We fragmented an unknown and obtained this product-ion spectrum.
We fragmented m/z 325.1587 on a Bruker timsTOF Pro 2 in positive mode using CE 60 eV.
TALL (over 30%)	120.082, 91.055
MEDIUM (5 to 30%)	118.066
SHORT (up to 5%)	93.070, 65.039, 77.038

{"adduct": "[M+H]+", "fragments": "120.082 C8H10N+, 118.066 C8H8N+, 93.070 C7H9+, 91.055 C7H7+", "formula": "C16H24N2O3S", "rdbe": "6", "smiles": "Cc1ccccc1N(CC(=O)N(C)C1CCCC1)S(C)(=O)=O"}
